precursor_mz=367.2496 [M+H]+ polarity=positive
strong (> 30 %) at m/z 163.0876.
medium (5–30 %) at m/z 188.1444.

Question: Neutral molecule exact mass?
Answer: 366.2420
Question: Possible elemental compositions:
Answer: C22H30N4O (+1.0 ppm), C22H38S2 (+2.3 ppm), C21H35ClN2O (-4.0 ppm), C18H38O5S (-4.6 ppm); 27 CHNOPSFCl formulas within 10 ppm
Question: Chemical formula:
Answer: C22H30N4O
Question: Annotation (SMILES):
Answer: CC1CCc2n[nH]c(C(=O)N3CCC(C(CN)c4ccccc4)CC3)c2C1
Question: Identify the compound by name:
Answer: 2-[1-(5-methyl-4,5,6,7-tetrahydro-2H-indazole-3-carbonyl)piperidin-4-yl]-2-phenylethan-1-amine
Question: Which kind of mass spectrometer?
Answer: Bruker timsTOF Pro 2
Question: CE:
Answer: 40 eV
Question: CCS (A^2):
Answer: 192.6
